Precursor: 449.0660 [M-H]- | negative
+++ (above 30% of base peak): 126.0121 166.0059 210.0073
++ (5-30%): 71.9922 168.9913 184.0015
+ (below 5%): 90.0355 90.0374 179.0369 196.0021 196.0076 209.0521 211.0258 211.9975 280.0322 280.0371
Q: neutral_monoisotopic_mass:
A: 450.0729
Q: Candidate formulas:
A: C20H17ClF2N4O2S (+0.9 ppm), C14H25Cl2N2O8P (+1.6 ppm), C17H23O10PS (-3.7 ppm), C15H14N8O7S (+5.9 ppm); 390 CHNOPSFCl formulas within 10 ppm
Q: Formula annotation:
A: C20H17ClF2N4O2S
Q: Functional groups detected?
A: amide, tertiary amine, benzene ring, thiazole, aryl fluoride, aryl chloride
Q: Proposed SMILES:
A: c1ccc(Cl)c(NC(=O)CN(C)CC(=O)Nc2nc(-c3ccc(F)c(F)c3)cs2)c1
Q: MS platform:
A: Bruker timsTOF Pro 2
Q: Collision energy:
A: 60 eV
Q: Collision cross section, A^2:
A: 197.6
